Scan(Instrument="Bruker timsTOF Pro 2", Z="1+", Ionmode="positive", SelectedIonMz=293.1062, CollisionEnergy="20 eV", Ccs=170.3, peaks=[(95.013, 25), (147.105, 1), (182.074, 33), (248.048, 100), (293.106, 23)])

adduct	[M+H]+
neutral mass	292.0979
precursor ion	C15H18ClN2O2+
fragments	248.048 C13H11ClNO2+, 182.074 C10H13ClN+, 95.013 C5H3O2+
neutral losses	C2H7N (dimethylamine or ethylamine) to 248.048
formula	C15H17ClN2O2
rdbe	8
groups	amide; tertiary amine; benzene ring; furan; aryl chloride
smiles	CN(C)CC(NC(=O)c1ccoc1)c1ccc(Cl)cc1
